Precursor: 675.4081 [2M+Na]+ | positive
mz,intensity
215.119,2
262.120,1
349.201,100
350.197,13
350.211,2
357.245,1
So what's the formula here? C19H26N4O. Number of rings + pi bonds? 9. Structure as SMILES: CC(C)NC(=O)C(c1ccccc1)N1CCCC1Cn1cccn1. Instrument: Bruker timsTOF Pro 2. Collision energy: stepped 20/40/60 eV. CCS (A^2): 257.8.
